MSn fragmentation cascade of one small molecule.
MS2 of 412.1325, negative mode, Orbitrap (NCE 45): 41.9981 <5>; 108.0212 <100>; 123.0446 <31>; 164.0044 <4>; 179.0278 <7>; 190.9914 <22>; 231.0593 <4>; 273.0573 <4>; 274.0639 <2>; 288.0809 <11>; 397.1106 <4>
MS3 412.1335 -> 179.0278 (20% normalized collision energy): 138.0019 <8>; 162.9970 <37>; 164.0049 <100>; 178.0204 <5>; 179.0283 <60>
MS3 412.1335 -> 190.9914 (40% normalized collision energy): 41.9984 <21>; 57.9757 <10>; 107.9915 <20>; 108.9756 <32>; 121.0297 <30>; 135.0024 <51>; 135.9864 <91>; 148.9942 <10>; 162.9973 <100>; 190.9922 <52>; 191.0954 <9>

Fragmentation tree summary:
C21H22N3O4S- -(C13H15NO3)-> C8H7N2OS-
C21H22N3O4S- -(C13H19NO2)-> C8H3N2O2S-
ADDUCT: [M-H]-
FORMULA: C21H23N3O4S
SMILES: COc1ccc(OC2CCN(C(=O)Nc3nc4c(OC)cccc4s3)CC2)cc1
